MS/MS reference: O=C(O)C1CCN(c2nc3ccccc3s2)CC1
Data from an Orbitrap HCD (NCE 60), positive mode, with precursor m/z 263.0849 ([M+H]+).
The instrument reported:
strong [>30%]: 163.032 [C8H7N2S+],189.048 [C10H9N2S+]. medium [5-30%]: 55.054 [C4H7+],67.054 [C5H7+],136.021 [C7H6NS+],217.079 [C12H13N2S+]. weak [<5%]: 109.010,135.014 [C7H5NS+],149.029,150.024 [C7H6N2S+],151.032 [C7H7N2S+],162.037 [C9H8NS+],175.032 [C9H7N2S+],201.048 [C11H9N2S+],215.064 [C12H11N2S+].
